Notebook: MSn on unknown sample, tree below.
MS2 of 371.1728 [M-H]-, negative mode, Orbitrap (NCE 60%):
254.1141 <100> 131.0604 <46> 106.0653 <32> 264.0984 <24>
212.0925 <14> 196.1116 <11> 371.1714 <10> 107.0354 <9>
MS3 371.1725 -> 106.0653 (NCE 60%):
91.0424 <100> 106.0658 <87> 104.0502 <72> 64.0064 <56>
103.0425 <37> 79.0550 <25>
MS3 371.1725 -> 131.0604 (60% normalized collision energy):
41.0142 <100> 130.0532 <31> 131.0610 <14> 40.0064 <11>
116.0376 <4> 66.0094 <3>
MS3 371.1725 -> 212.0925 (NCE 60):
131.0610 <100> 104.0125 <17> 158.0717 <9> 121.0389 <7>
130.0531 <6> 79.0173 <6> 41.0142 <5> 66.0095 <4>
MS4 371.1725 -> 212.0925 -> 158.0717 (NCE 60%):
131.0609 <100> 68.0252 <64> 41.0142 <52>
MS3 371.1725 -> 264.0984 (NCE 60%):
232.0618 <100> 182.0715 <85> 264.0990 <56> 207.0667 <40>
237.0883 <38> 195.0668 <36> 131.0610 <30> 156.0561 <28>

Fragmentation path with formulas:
C20H19N8- -(C13H11N7)-> C7H8N-
C20H19N8- -(C7H9N)-> C13H10N7-
Question: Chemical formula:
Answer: C20H20N8
Question: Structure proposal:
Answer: Cc1ccc(Nc2nc3c(N)nnc(N)c3nc2Nc2ccc(C)cc2)cc1
Question: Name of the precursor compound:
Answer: GNF-Pf-285
